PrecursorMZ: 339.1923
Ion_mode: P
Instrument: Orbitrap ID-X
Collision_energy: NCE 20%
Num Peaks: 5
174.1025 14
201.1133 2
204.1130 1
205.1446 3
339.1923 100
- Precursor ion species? [M+H]+
- Neutral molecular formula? C18H22N6O
- What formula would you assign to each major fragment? 205.1446 C11H17N4+, 174.1025 C10H12N3+
- Which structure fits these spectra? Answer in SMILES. CN(C(=O)c1cc(C2CC2)[nH]n1)C1CN(c2cc3c(nn2)CCC3)C1
